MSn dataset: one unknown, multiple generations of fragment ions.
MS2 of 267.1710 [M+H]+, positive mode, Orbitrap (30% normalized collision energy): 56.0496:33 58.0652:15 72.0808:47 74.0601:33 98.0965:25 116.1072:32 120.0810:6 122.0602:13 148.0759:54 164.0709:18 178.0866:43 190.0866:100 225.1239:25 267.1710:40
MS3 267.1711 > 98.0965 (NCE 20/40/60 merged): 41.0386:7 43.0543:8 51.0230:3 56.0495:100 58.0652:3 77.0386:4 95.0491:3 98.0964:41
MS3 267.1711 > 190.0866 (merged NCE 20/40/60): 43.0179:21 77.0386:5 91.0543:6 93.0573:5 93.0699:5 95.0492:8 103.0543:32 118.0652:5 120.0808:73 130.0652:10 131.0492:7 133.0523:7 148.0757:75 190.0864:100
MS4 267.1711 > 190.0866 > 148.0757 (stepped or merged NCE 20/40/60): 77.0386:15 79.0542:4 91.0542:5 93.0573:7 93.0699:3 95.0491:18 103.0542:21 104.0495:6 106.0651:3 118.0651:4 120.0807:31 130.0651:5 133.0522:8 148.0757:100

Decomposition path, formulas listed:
C14H23N2O3+ -(C8H11NO3)-> C6H12N+
C14H23N2O3+ -(C3H11NO)-> C11H12NO2+ -(C2H2O)-> C9H10NO+
formula	C14H22N2O3
smiles	CC(=O)Nc1ccc(OCC(O)CNC(C)C)cc1
name	practolol
